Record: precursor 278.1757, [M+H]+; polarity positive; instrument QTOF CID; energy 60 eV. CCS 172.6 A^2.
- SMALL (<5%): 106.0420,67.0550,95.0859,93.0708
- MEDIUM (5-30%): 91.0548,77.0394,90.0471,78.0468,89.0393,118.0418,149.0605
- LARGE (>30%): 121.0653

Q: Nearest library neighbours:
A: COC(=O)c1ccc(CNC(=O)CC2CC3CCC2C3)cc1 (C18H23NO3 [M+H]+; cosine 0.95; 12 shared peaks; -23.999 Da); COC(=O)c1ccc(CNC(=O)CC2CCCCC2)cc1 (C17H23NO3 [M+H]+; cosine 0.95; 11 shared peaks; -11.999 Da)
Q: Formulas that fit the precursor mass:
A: C13H24FNO4 (-1.9 ppm), C16H23NO3 (+2.3 ppm), C13H27NO3S (-9.9 ppm); 9 CHNOPSFCl formulas within 10 ppm
Q: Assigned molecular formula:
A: C16H23NO3
Q: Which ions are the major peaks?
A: 121.0653 C8H9O+, 91.0548 C7H7+, 90.0471 C7H6+, 78.0468 C6H6+, 77.0394 C6H5+
Q: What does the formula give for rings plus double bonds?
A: 6
Q: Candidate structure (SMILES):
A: COC(=O)c1ccc(CNC2CCCC2(C)CO)cc1
